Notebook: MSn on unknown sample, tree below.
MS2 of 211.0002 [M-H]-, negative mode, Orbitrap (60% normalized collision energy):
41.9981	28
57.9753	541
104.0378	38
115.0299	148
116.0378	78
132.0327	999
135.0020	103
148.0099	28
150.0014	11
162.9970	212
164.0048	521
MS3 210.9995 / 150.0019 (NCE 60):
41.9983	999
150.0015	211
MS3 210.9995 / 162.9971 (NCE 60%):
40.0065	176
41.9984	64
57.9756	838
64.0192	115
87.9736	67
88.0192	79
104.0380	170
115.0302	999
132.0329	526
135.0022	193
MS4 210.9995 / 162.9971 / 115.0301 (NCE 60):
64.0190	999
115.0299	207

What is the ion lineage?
C8H7N2OS2-, minus CH3NS gives C7H4NOS-
C8H7N2OS2-, minus CH4S gives C7H3N2OS-, minus OS gives C7H3N2-
Question: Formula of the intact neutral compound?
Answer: C8H8N2OS2
Question: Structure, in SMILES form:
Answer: c1ccc2c(c1)NC(SC)=N[S+]2[O-]
